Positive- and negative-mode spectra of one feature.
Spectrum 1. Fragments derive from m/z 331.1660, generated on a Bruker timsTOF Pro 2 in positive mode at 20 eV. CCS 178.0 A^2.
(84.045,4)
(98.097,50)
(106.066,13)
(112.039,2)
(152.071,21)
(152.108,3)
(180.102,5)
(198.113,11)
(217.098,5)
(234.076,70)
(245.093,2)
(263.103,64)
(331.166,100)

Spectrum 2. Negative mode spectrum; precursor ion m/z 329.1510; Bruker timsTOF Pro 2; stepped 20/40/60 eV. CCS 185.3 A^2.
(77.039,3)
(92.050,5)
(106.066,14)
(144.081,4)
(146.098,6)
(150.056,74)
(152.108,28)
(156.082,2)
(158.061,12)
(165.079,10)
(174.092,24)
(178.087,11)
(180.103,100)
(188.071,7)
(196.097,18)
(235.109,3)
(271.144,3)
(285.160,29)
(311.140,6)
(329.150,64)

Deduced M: 330.1587 from 331.1660 as [M+H]+; 330.1583 from 329.1510 as [M-H]-.
Formula: C18H22N2O4. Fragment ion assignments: from the [M-H]- precursor, 285.160 C17H21N2O2-, 180.103 C10H14NO2-, 174.092 C11H12NO-, 152.108 C9H14NO-, 150.056 C8H8NO2-. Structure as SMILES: O=C(O)CN(C(=O)C1CC(=O)N(C2CCCC2)C1)c1ccccc1.
